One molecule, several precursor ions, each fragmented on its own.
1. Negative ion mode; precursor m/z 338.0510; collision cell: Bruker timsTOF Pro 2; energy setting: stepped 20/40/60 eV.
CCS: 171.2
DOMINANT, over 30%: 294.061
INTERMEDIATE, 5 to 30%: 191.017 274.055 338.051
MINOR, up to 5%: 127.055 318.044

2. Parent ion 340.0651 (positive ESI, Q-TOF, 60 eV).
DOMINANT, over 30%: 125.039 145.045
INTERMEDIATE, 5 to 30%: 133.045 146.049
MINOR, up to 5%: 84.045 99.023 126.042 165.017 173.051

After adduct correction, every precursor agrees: 339.0583 from 338.0510 as [M-H]-; 339.0578 from 340.0651 as [M+H]+.
1. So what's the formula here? C15H14FNO5S
2. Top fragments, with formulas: from the [M-H]- precursor, 294.061 C14H13FNO3S-, 191.017 C10H7O2S-, 127.055 C10H7-
3. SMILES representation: O=C(O)C1CN(S(=O)(=O)c2ccc3ccccc3c2F)CCO1
